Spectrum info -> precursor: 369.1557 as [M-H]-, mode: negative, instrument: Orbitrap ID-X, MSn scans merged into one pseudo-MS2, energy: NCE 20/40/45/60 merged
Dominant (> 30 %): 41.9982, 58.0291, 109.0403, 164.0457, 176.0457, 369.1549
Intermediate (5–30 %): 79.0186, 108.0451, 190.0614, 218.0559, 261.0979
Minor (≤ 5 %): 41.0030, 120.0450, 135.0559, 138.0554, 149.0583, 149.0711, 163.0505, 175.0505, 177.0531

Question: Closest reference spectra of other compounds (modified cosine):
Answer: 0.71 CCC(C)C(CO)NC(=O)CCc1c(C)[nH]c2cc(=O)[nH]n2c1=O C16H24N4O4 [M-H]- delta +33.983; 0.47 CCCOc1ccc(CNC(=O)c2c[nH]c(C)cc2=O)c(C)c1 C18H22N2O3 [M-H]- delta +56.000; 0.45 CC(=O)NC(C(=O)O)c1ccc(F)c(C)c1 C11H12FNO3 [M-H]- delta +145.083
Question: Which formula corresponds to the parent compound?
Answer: C19H22N4O4
Question: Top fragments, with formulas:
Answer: 176.0457 C8H6N3O2-; 164.0457 C7H6N3O2-; 41.9982 CNO-
Question: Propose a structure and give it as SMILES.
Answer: Cc1[nH]c2cc(=O)[nH]n2c(=O)c1CCC(=O)NC(CO)Cc1ccccc1
